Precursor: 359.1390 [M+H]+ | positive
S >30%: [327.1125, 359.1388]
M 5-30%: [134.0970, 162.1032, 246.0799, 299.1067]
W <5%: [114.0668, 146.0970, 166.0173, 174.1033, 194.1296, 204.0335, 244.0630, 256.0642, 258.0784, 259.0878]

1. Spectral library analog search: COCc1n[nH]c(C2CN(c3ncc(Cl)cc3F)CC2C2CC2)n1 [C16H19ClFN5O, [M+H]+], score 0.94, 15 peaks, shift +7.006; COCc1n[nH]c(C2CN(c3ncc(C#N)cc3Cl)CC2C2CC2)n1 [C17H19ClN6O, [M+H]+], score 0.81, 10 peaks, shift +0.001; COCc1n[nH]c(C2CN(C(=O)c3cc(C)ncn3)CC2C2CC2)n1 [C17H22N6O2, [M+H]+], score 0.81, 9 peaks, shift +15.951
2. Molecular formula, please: C17H19ClN6O
3. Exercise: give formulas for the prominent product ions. 327.1125 C16H16ClN6+, 246.0799 C13H13ClN3+, 162.1032 C9H12N3+
4. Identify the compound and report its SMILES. COCc1n[nH]c(C2CN(c3ccc(Cl)c(C#N)n3)CC2C2CC2)n1
5. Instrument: Bruker timsTOF Pro 2
6. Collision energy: 20 eV
7. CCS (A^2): 181.1
